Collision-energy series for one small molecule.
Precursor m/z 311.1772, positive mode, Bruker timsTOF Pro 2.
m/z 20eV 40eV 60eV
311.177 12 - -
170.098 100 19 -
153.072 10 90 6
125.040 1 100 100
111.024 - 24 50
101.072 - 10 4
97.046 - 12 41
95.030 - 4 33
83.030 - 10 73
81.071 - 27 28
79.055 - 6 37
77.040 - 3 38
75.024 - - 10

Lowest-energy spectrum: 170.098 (C9H13FNO+) on top. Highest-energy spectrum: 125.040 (C7H6FO+) on top.
adduct: [M+H]+
formula: C16H23FN2O3
smiles: CC(COc1ccccc1F)NC(=O)NC1CCC(O)CC1
name: 3-[1-(2-fluorophenoxy)propan-2-yl]-1-(4-hydroxycyclohexyl)urea
